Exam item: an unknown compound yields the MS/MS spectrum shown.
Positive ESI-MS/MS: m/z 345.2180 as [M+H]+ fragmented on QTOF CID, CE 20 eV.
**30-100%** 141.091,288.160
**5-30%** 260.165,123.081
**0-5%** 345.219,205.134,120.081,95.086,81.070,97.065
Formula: C20H28N2O3
Smiles: C1CCOC(CCC(=O)NC(Cc2ccccc2)C(=O)NC2CC2)C1
